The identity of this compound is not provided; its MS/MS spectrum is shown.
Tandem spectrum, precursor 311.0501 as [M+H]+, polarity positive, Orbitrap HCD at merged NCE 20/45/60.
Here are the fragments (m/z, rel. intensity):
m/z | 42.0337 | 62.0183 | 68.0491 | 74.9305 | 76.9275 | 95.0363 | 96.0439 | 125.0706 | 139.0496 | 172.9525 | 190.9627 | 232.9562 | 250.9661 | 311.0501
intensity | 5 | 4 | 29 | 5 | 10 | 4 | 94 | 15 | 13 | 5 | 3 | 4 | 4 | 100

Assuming [M+H]+, subtracting the adduct gives 311.0501 - 1.0073 = 310.0428 Da for the neutral.
Allowing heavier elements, C12H15BrN4O fits at -0.3 ppm (RDBE 7).
Proposed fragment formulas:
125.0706 C6H9N2O+, loss of C6H7BrN2
96.0439 C5H6NO+, loss of C7H10BrN3
68.0491 C4H6N+, loss of C8H10BrN3O
42.0337 C2H4N+, loss of C10H12BrN3O
Pieces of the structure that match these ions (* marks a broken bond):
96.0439 *Cc1cc(C)no1
The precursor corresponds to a C12H15BrN4O species with structure Cc1cc(CN2CC(Cn3cc(Br)cn3)C2)on1.
